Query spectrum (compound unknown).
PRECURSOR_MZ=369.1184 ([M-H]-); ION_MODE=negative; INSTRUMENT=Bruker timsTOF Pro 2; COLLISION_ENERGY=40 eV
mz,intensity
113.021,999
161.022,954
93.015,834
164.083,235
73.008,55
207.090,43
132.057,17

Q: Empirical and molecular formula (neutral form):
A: C16H17F3N4O3
Q: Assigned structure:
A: COCc1nc2n(n1)CC(NC(=O)c1cc(OC(F)F)ccc1F)CC2
